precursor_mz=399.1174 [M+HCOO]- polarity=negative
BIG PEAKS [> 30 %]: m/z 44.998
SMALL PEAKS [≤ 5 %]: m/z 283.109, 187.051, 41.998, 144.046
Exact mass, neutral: 354.1191. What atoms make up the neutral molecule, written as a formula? C17H17F3N2O3. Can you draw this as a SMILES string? O=C(c1ccc(-c2cnco2)cc1)N1CCCC(O)(C(F)(F)F)CC1. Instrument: Orbitrap ID-X, MSn scans merged into one pseudo-MS2. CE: stepped or merged NCE 15/20/40/60.
